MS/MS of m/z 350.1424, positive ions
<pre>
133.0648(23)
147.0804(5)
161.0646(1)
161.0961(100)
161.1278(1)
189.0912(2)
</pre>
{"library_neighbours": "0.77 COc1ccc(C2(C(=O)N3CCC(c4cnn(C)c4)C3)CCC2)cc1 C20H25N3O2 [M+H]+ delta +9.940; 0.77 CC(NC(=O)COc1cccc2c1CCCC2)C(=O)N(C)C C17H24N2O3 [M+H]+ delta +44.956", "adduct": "[M+H]+", "formula": "C18H23NO4S", "fragments": "161.0961 C11H13O+, 147.0804 C10H11O+, 133.0648 C9H9O+", "groups": "amide, sulfone, methoxy, benzene ring, pyrrolidine", "smiles": "C1CCC1(C(=O)N1CC2CCS(=O)(=O)C2C1)c1ccc(OC)cc1", "instrument": "Orbitrap ID-X", "collision_energy": "NCE 30%"}
